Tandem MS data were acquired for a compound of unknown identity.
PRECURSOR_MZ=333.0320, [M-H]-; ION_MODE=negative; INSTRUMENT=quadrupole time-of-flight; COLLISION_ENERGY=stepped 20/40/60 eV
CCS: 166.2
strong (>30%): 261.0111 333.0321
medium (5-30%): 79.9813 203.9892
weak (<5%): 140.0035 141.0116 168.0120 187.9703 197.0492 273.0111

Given [M-H]-, one obtains M = 333.0320 + 1.0073 = 334.0393 Da.
Against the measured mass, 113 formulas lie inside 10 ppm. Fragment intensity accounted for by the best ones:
C9H9F2N6O4P +0.5 ppm, 100%
C12H15ClN2O5S +0.8 ppm, 100%
C11H15N2O6PS +1.3 ppm, 100%
C12H11N6O2PS -2.7 ppm, 100%
C10H11FN4O6S +2.8 ppm, 100%
The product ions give C12H15ClN2O5S and C9H9F2N6O4P the same support; formula: C12H15ClN2O5S (+0.8 ppm, RDBE 6).
Formulas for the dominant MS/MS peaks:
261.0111 C9H10ClN2O3S-, loss of C3H4O2
203.9892 C7H7ClNO2S-, loss of C5H7NO3
187.9703 C7H5ClO2S-, loss of C5H9N2O3
79.9813 H2NO2S-, loss of C12H12ClNO3
Best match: CNC(=O)c1cc(Cl)c(C)c(S(=O)(=O)NCCC(=O)O)c1 [C12H15ClN2O5S]
